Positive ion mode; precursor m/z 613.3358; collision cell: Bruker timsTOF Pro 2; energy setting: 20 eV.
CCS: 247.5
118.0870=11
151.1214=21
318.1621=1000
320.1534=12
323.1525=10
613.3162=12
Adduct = [2M+Na]+
Formula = C15H25N3OS
Fragments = 318.1621 C15H25N3NaOS+
Smiles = CC(CNC(=O)N1CCC(CN(C)C)C1)c1cccs1
